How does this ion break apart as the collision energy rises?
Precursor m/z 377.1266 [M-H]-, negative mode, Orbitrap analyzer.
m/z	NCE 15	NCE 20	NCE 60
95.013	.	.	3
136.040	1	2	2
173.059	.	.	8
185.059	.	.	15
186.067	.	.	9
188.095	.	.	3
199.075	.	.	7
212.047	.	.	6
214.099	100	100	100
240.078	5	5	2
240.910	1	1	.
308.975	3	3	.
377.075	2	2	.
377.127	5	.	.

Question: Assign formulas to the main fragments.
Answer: 214.099 C12H12N3O-, 185.059 C10H7N3O-
Question: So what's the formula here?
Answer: C20H18N4O4
Question: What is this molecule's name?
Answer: 3-(2H-1,3-BENZODIOXOL-5-YL)-1-{11-OXO-6H,7H,8H,9H,11H-PYRIDO[2,1-B]QUINAZOLIN-2-YL}UREA
Question: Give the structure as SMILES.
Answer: O=C(Nc1ccc2c(c1)OCO2)Nc1ccc2nc3n(c(=O)c2c1)CCCC3
